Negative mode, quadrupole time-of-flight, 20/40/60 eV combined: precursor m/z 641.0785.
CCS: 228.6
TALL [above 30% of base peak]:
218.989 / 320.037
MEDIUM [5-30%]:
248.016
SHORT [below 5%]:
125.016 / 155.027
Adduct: [2M-H]-
Neutral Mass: 321.0438
Precursor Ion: C24H31Cl2N2O10S2-
Fragments: 320.037 C12H15ClNO5S-; 248.016 C9H11ClNO3S-; 218.989 C8H8ClO3S-
Formula: C12H16ClNO5S
Rdbe: 5
Groups: carboxylic acid, methoxy, sulfonamide, benzene ring, aryl chloride
Smiles: OC(=O)C(C)N(C)S(=O)(=O)c1cc(Cl)c(OC)cc1C
